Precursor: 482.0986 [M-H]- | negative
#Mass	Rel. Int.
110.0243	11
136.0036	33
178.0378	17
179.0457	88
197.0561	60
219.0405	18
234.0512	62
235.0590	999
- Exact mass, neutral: 483.1064
- Formulas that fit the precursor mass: C24H19F2N3O4S (-1.2 ppm), C16H27Cl2N7O2S2 (+2.9 ppm), C12H22F4N7O5PS (-3.7 ppm), C21H26ClF4NOS2 (-4.5 ppm); 201 CHNOPSFCl formulas within 5 ppm
- Which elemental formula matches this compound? C24H19F2N3O4S
- Rings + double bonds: 16
- What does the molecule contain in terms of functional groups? lactam, thioether, benzene ring, pyridine, morpholine, aryl fluoride
- What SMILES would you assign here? c1cc(F)c(F)c2c1C(N1C3COCCN3C(=O)c3c(O)c(=O)ccn31)c1ccccc1SC2
- Which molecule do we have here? Baloxavir
- Instrument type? Orbitrap ID-X
- CE: 20% (normalized)
